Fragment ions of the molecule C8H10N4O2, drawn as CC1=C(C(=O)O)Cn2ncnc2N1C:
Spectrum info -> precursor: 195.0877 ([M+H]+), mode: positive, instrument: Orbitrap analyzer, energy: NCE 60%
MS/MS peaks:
> 30 %: 68.0491 [C4H6N+], 97.0506 [C3H5N4+], 135.0663 [C6H7N4+], 179.0564 [C7H7N4O2+] | 5–30 %: 42.0336, 53.0383 [C4H5+], 57.0444, 79.0175 [C5H3O+], 80.0491 [C5H6N+], 81.0444, 81.0570 [C5H7N+], 99.0662 [C3H7N4+], 111.0662 [C4H7N4+], 122.0710 [C6H8N3+], 134.0585 [C6H6N4+], 149.0820 [C7H9N4+]
